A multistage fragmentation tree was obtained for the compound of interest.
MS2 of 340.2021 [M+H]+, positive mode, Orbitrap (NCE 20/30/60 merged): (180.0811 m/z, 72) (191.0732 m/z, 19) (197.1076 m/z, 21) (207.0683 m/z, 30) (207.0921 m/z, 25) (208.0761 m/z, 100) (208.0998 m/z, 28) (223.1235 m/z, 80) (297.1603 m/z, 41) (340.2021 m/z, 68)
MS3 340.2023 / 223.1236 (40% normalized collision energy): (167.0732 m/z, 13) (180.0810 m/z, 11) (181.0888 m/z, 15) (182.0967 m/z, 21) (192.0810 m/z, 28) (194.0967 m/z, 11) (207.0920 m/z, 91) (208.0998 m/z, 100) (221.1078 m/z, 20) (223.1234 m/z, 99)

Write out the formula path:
C20H26N3O2+, minus C5H11NO2 gives C15H15N2+
Q: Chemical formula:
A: C20H25N3O2
Q: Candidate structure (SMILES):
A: CCC(CO)NC(=O)C1C=C2c3cccc4[nH]cc(c34)CC2N(C)C1
Q: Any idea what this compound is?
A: methylergonovine
